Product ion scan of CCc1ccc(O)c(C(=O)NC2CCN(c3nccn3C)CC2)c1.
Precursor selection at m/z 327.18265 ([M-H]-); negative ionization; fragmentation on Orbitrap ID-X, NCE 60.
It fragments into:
41.99805 [14.8] 81.03266 [9.9] 96.05617 [9.5] 106.04182 [80.4] 121.06529 [100.0] 146.06049 [13.6] 164.07094 [35.9] 190.08664 [75.5]
